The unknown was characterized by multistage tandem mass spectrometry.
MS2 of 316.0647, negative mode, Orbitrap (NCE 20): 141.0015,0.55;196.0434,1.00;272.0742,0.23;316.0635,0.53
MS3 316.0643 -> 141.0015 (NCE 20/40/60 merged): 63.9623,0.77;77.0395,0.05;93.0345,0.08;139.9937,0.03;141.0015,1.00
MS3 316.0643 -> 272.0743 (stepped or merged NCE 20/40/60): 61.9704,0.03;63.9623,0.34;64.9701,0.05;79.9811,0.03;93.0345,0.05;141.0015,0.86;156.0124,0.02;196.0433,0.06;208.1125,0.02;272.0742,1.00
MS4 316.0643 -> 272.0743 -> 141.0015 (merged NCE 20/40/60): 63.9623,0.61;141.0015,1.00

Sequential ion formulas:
C16H14NO4S- -(C10H9NO2)-> C6H5O2S-
C16H14NO4S- -(CO2)-> C15H14NO2S- -(C9H9N)-> C6H5O2S-
{"adduct": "[M-H]-", "formula": "C16H15NO4S", "smiles": "O=C(O)c1cccc(S(=O)(=O)N2CCc3ccccc3C2)c1"}
